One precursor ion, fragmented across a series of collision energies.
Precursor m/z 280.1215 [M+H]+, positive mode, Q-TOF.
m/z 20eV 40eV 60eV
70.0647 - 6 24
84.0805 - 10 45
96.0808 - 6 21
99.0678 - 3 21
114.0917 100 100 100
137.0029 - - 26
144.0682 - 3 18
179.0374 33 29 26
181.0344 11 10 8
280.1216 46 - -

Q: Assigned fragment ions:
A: 179.0374 C9H8ClN2+, 144.0682 C9H8N2+, 114.0917 C6H12NO+, 99.0678 C5H9NO+, 96.0808 C6H10N+, 84.0805 C5H10N+, 70.0647 C4H8N+
Q: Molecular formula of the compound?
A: C14H18ClN3O
Q: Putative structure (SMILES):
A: CC1CN(Cc2nc3cc(Cl)ccc3n2C)CCO1
